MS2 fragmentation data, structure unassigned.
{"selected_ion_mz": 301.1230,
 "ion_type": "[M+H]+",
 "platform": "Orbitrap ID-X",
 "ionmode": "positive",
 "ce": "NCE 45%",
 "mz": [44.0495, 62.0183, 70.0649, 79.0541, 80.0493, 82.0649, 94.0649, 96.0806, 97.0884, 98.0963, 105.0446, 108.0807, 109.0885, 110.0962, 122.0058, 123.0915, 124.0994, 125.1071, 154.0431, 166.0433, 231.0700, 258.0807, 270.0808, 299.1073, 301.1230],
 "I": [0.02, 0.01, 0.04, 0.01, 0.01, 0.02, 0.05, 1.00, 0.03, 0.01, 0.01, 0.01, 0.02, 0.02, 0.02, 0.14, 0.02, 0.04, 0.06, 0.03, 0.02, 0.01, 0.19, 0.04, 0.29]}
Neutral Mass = 300.1157
Precursor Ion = C14H17N6S+
Formula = C14H16N6S
Smiles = CN1CCC(c2nnc3sc(-c4ccncc4)nn23)CC1
